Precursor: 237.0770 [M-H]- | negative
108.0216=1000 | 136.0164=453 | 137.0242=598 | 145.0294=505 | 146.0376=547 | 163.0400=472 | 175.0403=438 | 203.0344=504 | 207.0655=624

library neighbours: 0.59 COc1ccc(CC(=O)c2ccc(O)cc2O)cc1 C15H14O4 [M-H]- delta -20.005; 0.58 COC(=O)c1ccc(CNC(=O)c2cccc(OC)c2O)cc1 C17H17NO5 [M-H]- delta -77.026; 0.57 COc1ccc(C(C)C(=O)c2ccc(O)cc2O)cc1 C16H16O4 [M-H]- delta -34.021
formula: C12H14O5
precursor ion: C12H13O5-
fragments: 207.0655 C11H11O4-, 146.0376 C9H6O2-, 145.0294 C9H5O2-, 137.0242 C7H5O3-, 108.0216 C6H4O2-
neutral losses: CH2O (formaldehyde) to 207.0655
class: Benzenoids / Tetralins
smiles: COc1cc2c(c(O)c1CO)C(=O)CCC2O
name: (4R)-4,8-dihydroxy-7-(hydroxymethyl)-6-methoxy-1,2,3,4-tetrahydronaphthalen-1-one
instrument: Orbitrap ID-X
collision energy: NCE 60
